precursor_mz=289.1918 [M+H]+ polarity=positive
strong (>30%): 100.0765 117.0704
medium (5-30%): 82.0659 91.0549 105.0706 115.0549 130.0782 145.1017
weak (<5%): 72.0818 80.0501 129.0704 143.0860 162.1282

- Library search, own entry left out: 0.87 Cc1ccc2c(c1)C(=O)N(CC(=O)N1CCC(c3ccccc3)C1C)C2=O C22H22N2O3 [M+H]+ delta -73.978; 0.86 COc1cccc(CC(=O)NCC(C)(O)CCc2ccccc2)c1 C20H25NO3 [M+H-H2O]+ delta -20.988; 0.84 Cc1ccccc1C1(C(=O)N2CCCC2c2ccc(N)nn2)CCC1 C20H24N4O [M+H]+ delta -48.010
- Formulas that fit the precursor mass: C14H25FN2O3 (-1.4 ppm), C17H24N2O2 (+2.6 ppm), C15H29O3P (-3.2 ppm), C16H29ClO2 (-3.8 ppm), C7H22F2N8O2 (+4.0 ppm); 11 CHNOPSFCl formulas within 10 ppm
- Formula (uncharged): C17H24N2O2
- Major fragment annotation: 145.1017 C11H13+, 117.0704 C9H9+, 115.0549 C9H7+, 100.0765 C5H10NO+, 82.0659 C5H8N+
- Double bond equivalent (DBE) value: 7
- Deduced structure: Cc1ccccc1C1(CNC(=O)C2NCCOC2C)CC1
- MS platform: Bruker timsTOF Pro 2
- Energy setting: 40 eV
- Collision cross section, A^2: 164.2
